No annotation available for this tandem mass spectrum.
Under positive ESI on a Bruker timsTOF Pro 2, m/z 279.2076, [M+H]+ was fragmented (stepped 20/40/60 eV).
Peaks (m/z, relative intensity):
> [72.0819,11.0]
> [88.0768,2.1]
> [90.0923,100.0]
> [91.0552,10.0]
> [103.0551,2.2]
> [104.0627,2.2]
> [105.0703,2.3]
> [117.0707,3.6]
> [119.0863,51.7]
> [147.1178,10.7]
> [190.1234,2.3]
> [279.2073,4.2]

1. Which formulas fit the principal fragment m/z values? 147.1178 C11H15+, 119.0863 C9H11+, 91.0552 C7H7+, 90.0923 C4H12NO+, 72.0819 C4H10N+
2. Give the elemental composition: C16H26N2O2
3. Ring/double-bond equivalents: 5
4. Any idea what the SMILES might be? CCN(CCO)C(=O)NC(C)Cc1ccc(C)cc1C
